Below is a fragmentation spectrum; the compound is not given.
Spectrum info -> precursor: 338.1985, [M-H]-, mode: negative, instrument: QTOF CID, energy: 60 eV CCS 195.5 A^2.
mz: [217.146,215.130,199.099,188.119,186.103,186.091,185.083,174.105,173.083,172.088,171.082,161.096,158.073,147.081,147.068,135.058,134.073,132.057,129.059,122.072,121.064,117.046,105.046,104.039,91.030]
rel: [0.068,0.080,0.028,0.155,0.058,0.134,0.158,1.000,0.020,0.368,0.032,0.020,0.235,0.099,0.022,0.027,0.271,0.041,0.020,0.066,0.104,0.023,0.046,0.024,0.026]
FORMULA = C19H25N5O
GROUPS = tertiary amine, pyrrolidine
SMILES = c1nc(C2CC2)oc1CN1CC(c2nc(C3CC3)n[nH]2)C(C2CC2)C1
